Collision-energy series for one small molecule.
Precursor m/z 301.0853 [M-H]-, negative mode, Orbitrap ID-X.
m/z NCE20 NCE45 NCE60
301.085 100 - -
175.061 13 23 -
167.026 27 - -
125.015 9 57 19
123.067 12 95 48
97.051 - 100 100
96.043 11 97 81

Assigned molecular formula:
C15H15ClN4O
What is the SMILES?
Cc1nc(NCc2ccc(-c3cccc(Cl)c3C)o2)n[nH]1
